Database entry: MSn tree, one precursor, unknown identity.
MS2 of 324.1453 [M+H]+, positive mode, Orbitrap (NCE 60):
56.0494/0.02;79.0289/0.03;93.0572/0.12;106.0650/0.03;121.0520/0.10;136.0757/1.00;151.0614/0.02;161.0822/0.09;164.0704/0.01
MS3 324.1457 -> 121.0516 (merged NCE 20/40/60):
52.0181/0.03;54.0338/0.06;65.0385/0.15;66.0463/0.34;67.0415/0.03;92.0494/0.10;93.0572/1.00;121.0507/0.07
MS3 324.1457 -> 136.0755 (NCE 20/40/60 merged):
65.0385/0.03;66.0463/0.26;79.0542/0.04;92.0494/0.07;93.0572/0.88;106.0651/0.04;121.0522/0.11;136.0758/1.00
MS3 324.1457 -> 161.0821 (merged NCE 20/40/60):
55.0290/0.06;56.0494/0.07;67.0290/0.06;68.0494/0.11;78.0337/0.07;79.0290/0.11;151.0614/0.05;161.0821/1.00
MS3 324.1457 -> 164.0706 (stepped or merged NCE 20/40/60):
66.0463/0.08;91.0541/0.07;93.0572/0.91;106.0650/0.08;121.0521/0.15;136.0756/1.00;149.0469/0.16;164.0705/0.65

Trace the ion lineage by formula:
C17H18N5O2+ -(C12H13NO2)-> C5H5N4+
C17H18N5O2+ -(C9H8N4O)-> C8H10NO+
C17H18N5O2+ -(C9H9NO2)-> C8H9N4+
C17H18N5O2+ -(C8H8N4)-> C9H10NO2+
- Empirical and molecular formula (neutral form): C17H17N5O2
- Structure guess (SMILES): COc1ccc(NC(=O)c2ccc3nnc(C4CC4)n3n2)c(C)c1
